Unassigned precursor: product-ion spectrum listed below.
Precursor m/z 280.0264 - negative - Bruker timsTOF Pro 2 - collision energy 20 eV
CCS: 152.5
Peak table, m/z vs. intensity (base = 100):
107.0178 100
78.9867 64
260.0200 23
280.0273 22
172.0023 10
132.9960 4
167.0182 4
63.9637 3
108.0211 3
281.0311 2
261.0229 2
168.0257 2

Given [M-H]-, one obtains M = 280.0264 + 1.0073 = 281.0337 Da.
Mass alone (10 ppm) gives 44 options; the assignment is C10H10F3NO3S, error +1.2 ppm, RDBE 5.
Consistent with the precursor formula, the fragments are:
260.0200 C10H8F2NO3S-, loss of hydrogen fluoride (FH)
172.0023 C7HF3NO-, loss of C3H8O2S
132.9960 C4H5O3S-, loss of C6H4F3N
107.0178 C3H7O2S-, loss of C7H2F3NO
78.9867 CH3O2S-, loss of C9H6F3NO
63.9637 O2S-, loss of C10H9F3NO
Fragmentation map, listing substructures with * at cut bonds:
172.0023 *C(=O)Nc1ccc(F)c(F)c1F
132.9960 *C(=O)CS(=O)(=O)CC
107.0178 *CS(=O)(=O)CC
Our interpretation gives 2-(ethanesulfonyl)-N-(2,3,4-trifluorophenyl)acetamide (C10H10F3NO3S): S(=O)(=O)(CC)CC(=O)Nc1ccc(F)c(F)c1F
